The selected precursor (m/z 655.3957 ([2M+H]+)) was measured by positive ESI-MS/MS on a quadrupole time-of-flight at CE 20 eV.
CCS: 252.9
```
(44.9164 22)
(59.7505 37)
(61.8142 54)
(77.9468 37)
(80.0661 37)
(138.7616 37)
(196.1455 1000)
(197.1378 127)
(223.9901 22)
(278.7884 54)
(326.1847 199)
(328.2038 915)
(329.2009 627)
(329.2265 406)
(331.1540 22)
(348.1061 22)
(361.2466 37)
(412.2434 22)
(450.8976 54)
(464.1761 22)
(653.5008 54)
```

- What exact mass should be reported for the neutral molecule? 327.1947
- Which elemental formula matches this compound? C19H25N3O2
- What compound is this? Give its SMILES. CCC(CC)n1nc(C(=O)NC2COc3ccc(C)cc32)cc1C
- Best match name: 5-methyl-N-(5-methyl-2,3-dihydro-1-benzofuran-3-yl)-1-(pentan-3-yl)-1H-pyrazole-3-carboxamide
